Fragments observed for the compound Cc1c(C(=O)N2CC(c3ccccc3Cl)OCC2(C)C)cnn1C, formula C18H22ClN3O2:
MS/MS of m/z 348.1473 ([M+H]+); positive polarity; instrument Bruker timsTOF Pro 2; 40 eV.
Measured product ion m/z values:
[123.056, 100.0]
[82.029, 58.2]
[162.011, 18.7]
[180.022, 11.4]
[348.147, 8.2]
[193.053, 5.9]
[97.076, 4.9]
